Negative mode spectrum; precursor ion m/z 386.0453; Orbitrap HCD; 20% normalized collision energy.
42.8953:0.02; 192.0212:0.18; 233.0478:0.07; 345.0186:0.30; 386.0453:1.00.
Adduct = [M-H]-
Candidate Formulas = C14H20ClF2NO3S2 (-4.0 ppm), C19H15Cl2N3O2 (-4.0 ppm), C14H11F6NO5 (-4.0 ppm), C22H10FNO5 (-4.5 ppm); 95 CHNOPSFCl formulas within 5 ppm
Formula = C19H15Cl2N3O2
Fragments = 233.0478 C12H10ClN2O-
Name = CCMI
Smiles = O=C(Nc1ccc(Cl)cc1)C(=CNc1ccc(Cl)cc1)c1cc(C)no1
